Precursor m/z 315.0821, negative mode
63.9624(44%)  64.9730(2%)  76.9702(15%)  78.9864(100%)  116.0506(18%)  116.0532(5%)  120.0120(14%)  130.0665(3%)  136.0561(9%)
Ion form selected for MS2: [M-H]-
Formula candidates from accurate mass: C13H17FN2O4S (+0.2 ppm), C13H23ClF2S2 (-1.3 ppm), C18H14F2O3 (-5.5 ppm), C11H17ClN6OS (+6.5 ppm), C11H21ClO8 (-9.9 ppm); 67 CHNOPSFCl formulas within 10 ppm
Which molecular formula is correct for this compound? C13H17FN2O4S
Identify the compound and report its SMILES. N1(S(C)(=O)=O)CCN(Cc2ccc(C(=O)O)cc2F)CC1
Which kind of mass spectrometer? Bruker timsTOF Pro 2
Which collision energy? 40 eV
CCS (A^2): 180.1
